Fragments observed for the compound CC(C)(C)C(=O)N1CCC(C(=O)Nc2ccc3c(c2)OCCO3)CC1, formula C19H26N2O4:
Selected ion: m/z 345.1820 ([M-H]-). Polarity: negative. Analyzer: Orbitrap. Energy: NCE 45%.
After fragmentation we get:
5-30%: [345.182 [C19H25N2O4-] 315.170 [C18H23N2O3-] 244.098 [C14H14NO3-] 225.067 [C13H9N2O2-] 194.118 [C11H16NO2-] 168.139 [C10H18NO-] 150.055 [C8H8NO2-] 93.034 [C6H5O-]]
>30%: [317.150 [C17H21N2O4-] 149.011 [C7H3NO3-] 122.024 [C6H4NO2-] 100.076 [C5H10NO-]]
